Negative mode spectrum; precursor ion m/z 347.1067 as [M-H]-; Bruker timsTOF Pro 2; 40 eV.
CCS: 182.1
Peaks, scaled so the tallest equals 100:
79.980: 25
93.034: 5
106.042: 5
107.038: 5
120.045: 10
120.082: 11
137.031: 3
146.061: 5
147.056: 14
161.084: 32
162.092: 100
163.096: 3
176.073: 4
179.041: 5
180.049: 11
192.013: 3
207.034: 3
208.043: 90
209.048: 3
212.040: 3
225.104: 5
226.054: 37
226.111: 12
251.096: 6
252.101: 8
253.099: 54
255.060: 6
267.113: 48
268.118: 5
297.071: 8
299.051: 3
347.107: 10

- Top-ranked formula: C17H20N2O4S
- Contained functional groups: amide; methoxy; aniline nitrogen; sulfonamide; benzene ring
- Common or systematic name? N-{4-[(2-methoxyphenyl)sulfamoyl]-3,5-dimethylphenyl}acetamide
- Molecular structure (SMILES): COc1ccccc1NS(=O)(=O)c1c(C)cc(NC(C)=O)cc1C
